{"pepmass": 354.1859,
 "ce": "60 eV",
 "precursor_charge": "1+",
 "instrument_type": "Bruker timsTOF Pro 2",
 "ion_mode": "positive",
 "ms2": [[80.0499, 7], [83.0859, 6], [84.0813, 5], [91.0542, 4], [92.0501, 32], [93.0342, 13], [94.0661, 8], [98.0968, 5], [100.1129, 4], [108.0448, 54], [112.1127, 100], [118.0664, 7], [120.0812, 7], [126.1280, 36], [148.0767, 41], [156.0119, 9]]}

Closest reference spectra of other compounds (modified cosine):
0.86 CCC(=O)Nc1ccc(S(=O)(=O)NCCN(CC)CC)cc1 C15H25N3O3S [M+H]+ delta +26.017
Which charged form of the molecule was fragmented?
[M+H]+
Write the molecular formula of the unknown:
C17H27N3O3S
Structure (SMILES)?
C(=O)(CC)Nc1ccc(S(=O)(=O)NCCN2CCCC(C)C2)cc1
